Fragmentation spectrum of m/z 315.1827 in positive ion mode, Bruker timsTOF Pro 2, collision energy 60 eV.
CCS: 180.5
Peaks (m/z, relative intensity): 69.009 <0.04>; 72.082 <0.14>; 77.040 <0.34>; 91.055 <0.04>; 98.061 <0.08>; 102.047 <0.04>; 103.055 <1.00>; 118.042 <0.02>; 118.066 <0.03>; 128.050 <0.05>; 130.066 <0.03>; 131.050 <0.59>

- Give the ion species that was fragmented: [M+H]+
- Composition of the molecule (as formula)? C17H22N4O2
- Exam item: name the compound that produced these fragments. N-{2-[4-(3-ethyl-1,2,4-oxadiazol-5-yl)phenyl]ethyl}pyrrolidine-1-carboxamide
- SMILES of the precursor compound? CCc1noc(-c2ccc(CCNC(=O)N3CCCC3)cc2)n1
